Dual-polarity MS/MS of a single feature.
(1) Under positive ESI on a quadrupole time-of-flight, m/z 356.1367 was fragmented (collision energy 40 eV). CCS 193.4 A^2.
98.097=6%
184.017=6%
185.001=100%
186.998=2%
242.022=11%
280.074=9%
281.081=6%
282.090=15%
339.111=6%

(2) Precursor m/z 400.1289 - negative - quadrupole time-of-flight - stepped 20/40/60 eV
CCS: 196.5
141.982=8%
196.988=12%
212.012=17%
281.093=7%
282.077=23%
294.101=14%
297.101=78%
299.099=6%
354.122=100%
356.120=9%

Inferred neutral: 355.1294 from 356.1367 as [M+H]+; 355.1307 from 400.1289 as [M+HCOO]-
1. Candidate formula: C16H22ClN3O4
2. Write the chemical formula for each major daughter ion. from the [M+H]+ precursor, 282.090 C14H17ClNO3+; 281.081 C14H16ClNO3+; 280.074 C14H15ClNO3+; 242.022 C10H9ClNO4+; 185.001 C8H6ClO3+
3. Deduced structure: COc1cc(C(=O)N2CCCCC2CN)cc(Cl)c1OCC(N)=O
